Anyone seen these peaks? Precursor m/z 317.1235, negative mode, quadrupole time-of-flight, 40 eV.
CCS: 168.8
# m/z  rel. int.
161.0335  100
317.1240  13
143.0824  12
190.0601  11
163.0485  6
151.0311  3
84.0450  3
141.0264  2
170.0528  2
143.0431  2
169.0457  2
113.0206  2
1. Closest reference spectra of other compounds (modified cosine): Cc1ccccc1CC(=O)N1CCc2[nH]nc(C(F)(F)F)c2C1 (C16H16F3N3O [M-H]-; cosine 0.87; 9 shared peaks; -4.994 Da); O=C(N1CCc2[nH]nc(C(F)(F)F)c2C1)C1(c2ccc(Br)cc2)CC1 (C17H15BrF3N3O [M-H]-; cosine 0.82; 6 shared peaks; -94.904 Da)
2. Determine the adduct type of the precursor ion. [M-H]-
3. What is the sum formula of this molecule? C13H17F3N4O2
4. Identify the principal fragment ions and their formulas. 190.0601 C7H7F3N3-, 163.0485 C6H6F3N2-, 161.0335 C6H4F3N2-, 143.0824 C6H11N2O2-
5. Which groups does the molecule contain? amide, primary amine, pyrazole, trifluoromethyl
6. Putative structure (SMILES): NCC1CCC(C(=O)N2CCc3[nH]nc(C(F)(F)F)c3C2)O1
